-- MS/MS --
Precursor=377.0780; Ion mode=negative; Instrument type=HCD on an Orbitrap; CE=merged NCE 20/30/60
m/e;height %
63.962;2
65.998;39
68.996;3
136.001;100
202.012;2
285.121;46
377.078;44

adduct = [M-H]-
neutral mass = 378.0861
precursor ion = C15H16F3N2O4S-
fragments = 136.001 C4HF3NO-, 65.998 C3NO-
formula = C15H17F3N2O4S
rdbe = 7
groups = sulfonamide; furan; trifluoromethyl
name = N-CYCLOHEPTYL-5-[5-(TRIFLUOROMETHYL)-1,2-OXAZOL-3-YL]FURAN-2-SULFONAMIDE
smiles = O=S(=O)(NC1CCCCCC1)c1ccc(-c2cc(C(F)(F)F)on2)o1
